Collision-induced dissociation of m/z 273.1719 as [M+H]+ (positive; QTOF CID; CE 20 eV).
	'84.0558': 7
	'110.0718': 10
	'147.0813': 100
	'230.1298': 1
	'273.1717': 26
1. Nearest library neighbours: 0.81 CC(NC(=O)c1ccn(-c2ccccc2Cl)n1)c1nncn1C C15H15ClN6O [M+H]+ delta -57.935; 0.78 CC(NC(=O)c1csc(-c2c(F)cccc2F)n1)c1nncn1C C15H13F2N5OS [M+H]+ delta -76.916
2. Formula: C15H20N4O
3. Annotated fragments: 147.0813 C10H11O+, 110.0718 C5H8N3+, 84.0558 C3H6N3+
4. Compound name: N-[1-(4-methyl-4H-1,2,4-triazol-3-yl)ethyl]-4-propylbenzamide
5. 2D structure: CCCc1ccc(C(=O)NC(C)c2nncn2C)cc1
